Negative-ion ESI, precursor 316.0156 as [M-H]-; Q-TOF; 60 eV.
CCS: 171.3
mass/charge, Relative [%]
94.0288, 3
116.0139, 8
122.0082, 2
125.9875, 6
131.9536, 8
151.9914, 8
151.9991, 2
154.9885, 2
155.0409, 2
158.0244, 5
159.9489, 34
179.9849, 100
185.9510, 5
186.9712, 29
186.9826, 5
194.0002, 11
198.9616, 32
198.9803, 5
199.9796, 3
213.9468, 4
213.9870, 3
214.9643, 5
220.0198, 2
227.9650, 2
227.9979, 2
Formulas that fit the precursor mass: C8H14F2N3O2PS2 (-1.4 ppm), C14H9Cl2N5 (-2.0 ppm), C13H13Cl2NO4 (+2.2 ppm), C15H4ClN7 (+3.8 ppm); 73 CHNOPSFCl formulas within 10 ppm
Which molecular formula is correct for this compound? C13H13Cl2NO4
Fragment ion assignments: 213.9468 C8H2Cl2NO2-, 198.9616 C8H3Cl2NO-, 194.0002 C9H5ClNO2-, 186.9712 C8H5Cl2O-, 185.9510 C7H2Cl2NO-, 179.9849 C8H3ClNO2-, 159.9489 C6H2Cl2O-, 131.9536 C5H2Cl2-
What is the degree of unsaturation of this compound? 7
SMILES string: COc1c(Cl)cc(C(=O)N(CC(=O)O)C2CC2)cc1Cl
